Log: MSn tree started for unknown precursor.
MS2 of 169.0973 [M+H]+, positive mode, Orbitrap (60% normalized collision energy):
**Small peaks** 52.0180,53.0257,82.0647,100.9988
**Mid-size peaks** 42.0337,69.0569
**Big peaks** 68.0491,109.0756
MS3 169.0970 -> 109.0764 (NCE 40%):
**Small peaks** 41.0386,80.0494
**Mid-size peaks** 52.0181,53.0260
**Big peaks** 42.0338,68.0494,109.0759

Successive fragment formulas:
C8H13N2O2+ -(C2H4O2)-> C6H9N2+
{"formula": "C8H12N2O2", "smiles": "Cc1n[nH]c(C)c1CCC(=O)O"}
